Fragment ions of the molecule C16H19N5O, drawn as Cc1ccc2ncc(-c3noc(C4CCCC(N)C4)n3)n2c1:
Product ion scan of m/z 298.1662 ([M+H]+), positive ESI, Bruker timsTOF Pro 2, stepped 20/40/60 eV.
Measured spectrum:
s > 30 %: 158.071, 174.067, 298.167. m 5–30 %: 92.050, 132.069, 173.083. w ≤ 5 %: 119.061, 131.059.
